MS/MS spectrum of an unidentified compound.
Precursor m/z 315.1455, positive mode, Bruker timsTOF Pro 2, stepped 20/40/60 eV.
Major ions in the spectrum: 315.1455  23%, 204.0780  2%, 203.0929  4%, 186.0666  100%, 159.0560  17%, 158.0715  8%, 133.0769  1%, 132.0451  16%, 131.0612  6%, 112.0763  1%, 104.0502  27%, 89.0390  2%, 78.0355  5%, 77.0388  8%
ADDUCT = [M+H]+
FORMULA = C16H18N4O3
RDBE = 10
SMILES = C1C(NC(=O)c2ccc(-n3cncn3)cc2C)CCC1C(=O)O
